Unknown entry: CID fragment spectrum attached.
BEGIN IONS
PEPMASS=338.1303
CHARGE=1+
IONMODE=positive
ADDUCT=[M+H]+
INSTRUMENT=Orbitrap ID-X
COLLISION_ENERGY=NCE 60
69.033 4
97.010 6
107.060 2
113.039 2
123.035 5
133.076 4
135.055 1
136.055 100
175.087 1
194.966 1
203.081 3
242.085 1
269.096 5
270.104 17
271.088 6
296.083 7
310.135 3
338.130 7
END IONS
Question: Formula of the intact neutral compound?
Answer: C19H16FN3O2
Question: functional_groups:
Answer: amide; benzene ring; pyrimidine; aryl fluoride
Question: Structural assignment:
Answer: Cc1nc2ccc(NC(=O)C3CC3)cc2c(=O)n1-c1ccc(F)cc1
